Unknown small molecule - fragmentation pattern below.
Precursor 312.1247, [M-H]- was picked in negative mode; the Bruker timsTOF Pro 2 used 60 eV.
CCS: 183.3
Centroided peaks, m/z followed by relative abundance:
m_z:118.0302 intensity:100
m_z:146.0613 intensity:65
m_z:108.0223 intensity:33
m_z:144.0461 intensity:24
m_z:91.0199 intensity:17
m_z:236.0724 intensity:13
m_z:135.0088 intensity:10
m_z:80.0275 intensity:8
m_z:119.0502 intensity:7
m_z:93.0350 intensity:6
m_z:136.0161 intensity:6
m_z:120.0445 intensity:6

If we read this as [M-H]-, the neutral should be 312.1247 + 1.0073 = 313.1320 Da.
Candidates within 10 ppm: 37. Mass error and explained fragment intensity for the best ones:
C11H19N7O2S -0.4 ppm, 100%
C18H19NO4 +1.8 ppm, 100%
C13H20ClN5O2 +4.5 ppm, 100%
Equal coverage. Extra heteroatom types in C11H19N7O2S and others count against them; C18H19NO4 stands (+1.8 ppm, RDBE 10).
Sub-formulas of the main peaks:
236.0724 C15H10NO2-, loss of C3H8O2
146.0613 C9H8NO-, loss of C9H10O3
144.0461 C9H6NO-, loss of C9H12O3
135.0088 C7H3O3-, loss of C11H15NO
119.0502 C8H7O-, loss of C10H11NO3
118.0302 C7H4NO-, loss of C11H14O3
108.0223 C6H4O2-, loss of C12H14NO2
91.0199 C6H3O-, loss of C12H15NO3
80.0275 C5H4O-, loss of C13H14NO3
Substructures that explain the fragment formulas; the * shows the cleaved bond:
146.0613 *NC1(c2ccc(O*)cc2)CC1
144.0461 *NC1(c2ccc(O*)cc2)CC1
135.0088 *Oc1ccc(C(*)=O)c(O)c1
108.0223 *Oc1ccc(*)c(O)c1
The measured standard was 2-hydroxy-4-methoxy-N-[1-(4-methoxyphenyl)cyclopropyl]benzamide (C18H19NO4), SMILES COc1ccc(C2(NC(=O)c3ccc(OC)cc3O)CC2)cc1.
